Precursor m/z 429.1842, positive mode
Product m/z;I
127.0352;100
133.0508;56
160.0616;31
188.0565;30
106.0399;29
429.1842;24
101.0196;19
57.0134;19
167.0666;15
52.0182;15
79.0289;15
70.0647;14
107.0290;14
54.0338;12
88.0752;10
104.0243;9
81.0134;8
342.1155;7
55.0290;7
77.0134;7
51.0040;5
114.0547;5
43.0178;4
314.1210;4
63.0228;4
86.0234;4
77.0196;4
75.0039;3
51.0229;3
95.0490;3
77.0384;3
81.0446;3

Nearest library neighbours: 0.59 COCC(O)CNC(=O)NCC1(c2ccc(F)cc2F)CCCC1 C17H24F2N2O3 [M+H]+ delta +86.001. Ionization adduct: [M+H]+. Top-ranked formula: C21H22F2N6O2. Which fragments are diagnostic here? 70.0647 = pyrrolinium (proline/pyrrolidine immonium). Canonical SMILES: O=C(Nc1cnn2ccc(N3CCCC3c3cc(F)ccc3F)nc12)N1CCC(O)C1. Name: Larotrectinib. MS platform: Orbitrap ID-X, MSn scans merged into one pseudo-MS2. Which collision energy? NCE 20/40/45/60 merged.
